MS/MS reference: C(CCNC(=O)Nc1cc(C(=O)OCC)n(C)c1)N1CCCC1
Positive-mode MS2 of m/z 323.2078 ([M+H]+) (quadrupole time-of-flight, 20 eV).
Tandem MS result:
112.112 3 C7H14N+
129.139 29 C7H17N2+
155.118 39 C8H15N2O+
169.097 16 C8H13N2O2+
195.077 3 C9H11N2O3+
252.135 31 C12H18N3O3+
323.208 100 C16H27N4O3+
